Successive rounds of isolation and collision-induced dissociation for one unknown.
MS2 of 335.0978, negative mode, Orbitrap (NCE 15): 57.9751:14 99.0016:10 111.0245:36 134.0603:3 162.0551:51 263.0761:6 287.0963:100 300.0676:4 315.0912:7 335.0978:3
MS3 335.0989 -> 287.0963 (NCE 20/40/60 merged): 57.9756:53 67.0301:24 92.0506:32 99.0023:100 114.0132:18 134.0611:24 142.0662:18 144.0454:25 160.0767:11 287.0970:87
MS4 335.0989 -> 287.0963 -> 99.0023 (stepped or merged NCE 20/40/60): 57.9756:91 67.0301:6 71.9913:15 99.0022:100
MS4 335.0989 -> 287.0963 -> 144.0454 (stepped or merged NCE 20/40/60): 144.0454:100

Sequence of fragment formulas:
C15H16FN4O2S- -(CHFO)-> C14H15N4OS- -(C11H12N2O)-> C3H3N2S-
C15H16FN4O2S- -(CHFO)-> C14H15N4OS- -(C5H9N3S)-> C9H6NO-
Ion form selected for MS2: [M-H]-. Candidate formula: C15H17FN4O2S. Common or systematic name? 2-(2-Fluorophenoxy)-N-[1-(5-methyl-1,3,4-thiadiazol-2-yl)azetidin-3-yl]propanamide. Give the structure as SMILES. Cc1nnc(N2CC(NC(=O)C(C)Oc3ccccc3F)C2)s1.
